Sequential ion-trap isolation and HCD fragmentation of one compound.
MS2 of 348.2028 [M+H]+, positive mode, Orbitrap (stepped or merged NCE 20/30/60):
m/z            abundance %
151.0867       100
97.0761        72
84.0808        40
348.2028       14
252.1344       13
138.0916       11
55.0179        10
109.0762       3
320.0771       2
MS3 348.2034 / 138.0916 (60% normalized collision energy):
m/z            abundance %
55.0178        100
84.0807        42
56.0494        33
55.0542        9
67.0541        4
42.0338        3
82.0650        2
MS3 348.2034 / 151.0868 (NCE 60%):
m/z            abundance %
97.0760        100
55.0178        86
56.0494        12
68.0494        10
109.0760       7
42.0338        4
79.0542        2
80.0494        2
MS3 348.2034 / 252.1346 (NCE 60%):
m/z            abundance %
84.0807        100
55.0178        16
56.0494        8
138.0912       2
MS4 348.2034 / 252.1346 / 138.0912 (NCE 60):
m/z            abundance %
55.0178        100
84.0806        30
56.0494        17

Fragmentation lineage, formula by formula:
C17H26N5O3+, minus C9H14N4O2 gives C8H12NO+
C17H26N5O3+, minus C9H15N3O2 gives C8H11N2O+
C17H26N5O3+, minus C5H8N2 gives C12H18N3O3+, minus C4H6N2O2 gives C8H12NO+
formula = C17H25N5O3
smiles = Cc1cc(C)n(CCC(=O)N2CCCC(OCc3nc(C)no3)C2)n1
name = 3-(3,5-DIMETHYL-1H-PYRAZOL-1-YL)-1-{3-[(3-METHYL-1,2,4-OXADIAZOL-5-YL)METHOXY]PIPERIDIN-1-YL}PROPAN-1-ONE
